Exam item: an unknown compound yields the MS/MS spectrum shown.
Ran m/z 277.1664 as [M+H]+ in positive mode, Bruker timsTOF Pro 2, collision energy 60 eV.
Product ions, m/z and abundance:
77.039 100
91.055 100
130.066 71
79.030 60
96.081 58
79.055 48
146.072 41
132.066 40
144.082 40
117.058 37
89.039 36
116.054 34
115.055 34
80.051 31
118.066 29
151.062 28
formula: C14H20N4O2
smiles: NC(=O)c1ccc(N2CCCC3(CCCCO3)C2)nn1
name: 6-{1-oxa-8-azaspiro[5.5]undecan-8-yl}pyridazine-3-carboxamide
